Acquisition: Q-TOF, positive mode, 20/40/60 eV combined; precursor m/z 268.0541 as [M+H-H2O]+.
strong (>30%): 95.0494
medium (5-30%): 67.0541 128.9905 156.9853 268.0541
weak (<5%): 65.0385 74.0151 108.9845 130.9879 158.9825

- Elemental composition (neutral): C13H13ClFNO3
- Product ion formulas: 156.9853 C7H3ClFO+, 128.9905 C6H3ClF+, 95.0494 C6H7O+, 67.0541 C5H7+, 65.0385 C5H5+
- Give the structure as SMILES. O=C(NC1CCCC1C(=O)O)c1ccc(F)c(Cl)c1
